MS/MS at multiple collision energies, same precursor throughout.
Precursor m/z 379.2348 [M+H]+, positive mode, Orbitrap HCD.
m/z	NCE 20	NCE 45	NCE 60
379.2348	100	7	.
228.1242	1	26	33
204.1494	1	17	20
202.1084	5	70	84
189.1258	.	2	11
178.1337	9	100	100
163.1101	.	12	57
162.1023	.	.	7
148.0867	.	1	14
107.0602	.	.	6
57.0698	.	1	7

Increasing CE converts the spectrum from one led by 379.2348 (C20H27N8+) to one led by 178.1337 (C10H16N3+).
What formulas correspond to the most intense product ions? 228.1242 C12H14N5+; 204.1494 C12H18N3+; 202.1084 C10H12N5+; 189.1258 C11H15N3+; 178.1337 C10H16N3+; 163.1101 C9H13N3+; 148.0867 C8H10N3+. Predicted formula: C20H26N8. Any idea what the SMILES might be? n1nc(N2CCN(c3ccc(C(C)(C)C)nn3)CC2)ccc1-n1ccc(C)n1. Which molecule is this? 3-[4-(6-tert-butylpyridazin-3-yl)piperazin-1-yl]-6-(3-methyl-1H-pyrazol-1-yl)pyridazine.
